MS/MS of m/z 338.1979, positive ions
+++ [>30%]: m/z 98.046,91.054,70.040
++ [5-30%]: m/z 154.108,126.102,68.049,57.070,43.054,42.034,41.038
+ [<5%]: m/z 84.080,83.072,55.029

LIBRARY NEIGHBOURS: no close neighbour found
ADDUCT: [M+H]+
FORMULA: C19H23N5O
FRAGMENTS: 98.046 C2H4N5+, 91.054 C7H7+, 57.070 C4H9+
RDBE: 11
GROUPS: benzene ring
SMILES: CCCCn1nnc(NCc2ccc(OCc3ccccc3)cc2)n1
INSTRUMENT: Orbitrap ID-X
COLLISION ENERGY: 60% (normalized)
